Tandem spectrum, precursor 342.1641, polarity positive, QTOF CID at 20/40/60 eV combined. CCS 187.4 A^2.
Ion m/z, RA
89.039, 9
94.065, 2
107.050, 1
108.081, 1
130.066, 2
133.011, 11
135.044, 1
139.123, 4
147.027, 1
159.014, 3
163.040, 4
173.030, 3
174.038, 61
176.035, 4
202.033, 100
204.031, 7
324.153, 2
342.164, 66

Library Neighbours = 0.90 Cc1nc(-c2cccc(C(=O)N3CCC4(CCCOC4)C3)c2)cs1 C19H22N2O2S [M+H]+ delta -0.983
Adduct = [M+H]+
Candidate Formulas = C19H23N3OS (+1.9 ppm), C9H24FN9S2 (-3.5 ppm), C13H25F2N3O3S (-4.8 ppm), C14H23F4N3S (+5.7 ppm), C16H19N7O2 (-9.4 ppm); 43 CHNOPSFCl formulas within 10 ppm
Formula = C19H23N3OS
Fragments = 202.033 C11H8NOS+, 174.038 C10H8NS+, 89.039 C7H5+
Smiles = Cc1nc(-c2ccc(C(=O)N3CC4CCN(C)CC4C3)cc2)cs1
